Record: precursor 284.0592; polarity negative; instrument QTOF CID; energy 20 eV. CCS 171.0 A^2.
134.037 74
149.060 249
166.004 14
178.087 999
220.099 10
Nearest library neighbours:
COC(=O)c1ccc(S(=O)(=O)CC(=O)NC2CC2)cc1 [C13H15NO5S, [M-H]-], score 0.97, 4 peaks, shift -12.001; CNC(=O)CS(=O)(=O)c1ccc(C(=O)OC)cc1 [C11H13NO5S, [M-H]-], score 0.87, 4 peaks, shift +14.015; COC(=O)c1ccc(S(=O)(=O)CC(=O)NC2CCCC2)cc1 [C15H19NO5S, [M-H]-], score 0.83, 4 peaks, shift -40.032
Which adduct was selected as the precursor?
[M-H]-
Which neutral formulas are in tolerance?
C10H17F2NO2S2 (-1.4 ppm), C12H15NO5S (-2.2 ppm), C10H14F3NO3S (+6.4 ppm); 34 CHNOPSFCl formulas within 10 ppm
What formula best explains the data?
C12H15NO5S
Mass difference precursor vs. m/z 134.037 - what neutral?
C4H8NO3S
Ring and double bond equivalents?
6
Substructure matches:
ester; amide; sulfone; methoxy; benzene ring
Inferred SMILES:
CCNC(=O)CS(=O)(=O)c1ccc(C(=O)OC)cc1
Give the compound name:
methyl 4-[(ethylcarbamoyl)methanesulfonyl]benzoate
